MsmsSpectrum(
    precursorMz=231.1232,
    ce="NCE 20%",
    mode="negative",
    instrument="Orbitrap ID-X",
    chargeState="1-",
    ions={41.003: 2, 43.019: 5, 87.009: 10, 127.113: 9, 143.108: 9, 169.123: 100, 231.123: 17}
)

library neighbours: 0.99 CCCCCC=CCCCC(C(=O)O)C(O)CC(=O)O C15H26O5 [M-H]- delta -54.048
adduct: [M-H]-
neutral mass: 232.1311
formula: C11H20O5
fragments: 169.123 C10H17O2-, 143.108 C8H15O2-, 127.113 C8H15O-, 87.009 C3H3O3-, 43.019 C2H3O-
groups: carboxylic acid; alcohol
smiles: CCCCCCC(C(=O)O)C(O)CC(=O)O
